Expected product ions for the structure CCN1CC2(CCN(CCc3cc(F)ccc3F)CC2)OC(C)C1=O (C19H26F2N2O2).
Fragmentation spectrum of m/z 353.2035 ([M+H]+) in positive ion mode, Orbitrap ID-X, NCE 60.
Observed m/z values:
m/z;int;annotation
58.0650;3;C3H8N+
70.0649;2;C4H8N+
91.0541;7;C7H7+
96.0806;9;C6H10N+
110.0963;3;C7H12N+
112.1120;6;C7H14N+
119.0491;5;C8H7O+
121.0448;52;C8H6F+
124.1121;2;C8H14N+
129.0448;9;
141.0512;100;C8H7F2+
170.0780;14;C9H10F2N+
236.1257;4;C14H16F2N+
353.2055;2;C19H27F2N2O2+
